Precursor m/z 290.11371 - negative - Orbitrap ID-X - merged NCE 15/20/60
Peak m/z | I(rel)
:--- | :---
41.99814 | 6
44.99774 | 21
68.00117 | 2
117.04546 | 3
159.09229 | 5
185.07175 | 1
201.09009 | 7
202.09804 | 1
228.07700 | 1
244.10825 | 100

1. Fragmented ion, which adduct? [M+HCOO]-
2. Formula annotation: C13H15N3O2
3. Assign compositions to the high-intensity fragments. 244.10825 C13H14N3O2-; 201.09009 C11H11N3O-; 159.09229 C10H11N2-; 41.99814 CNO-
4. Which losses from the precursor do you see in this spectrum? CH2O2 (formic acid from the adduct) to 244.10825
5. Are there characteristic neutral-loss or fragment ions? 41.99814 = cyanate
6. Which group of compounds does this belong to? Anilides
7. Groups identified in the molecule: amide; lactam; benzene ring
8. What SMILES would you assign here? CC(=O)Nc1ccc(C2=NNC(=O)CC2C)cc1
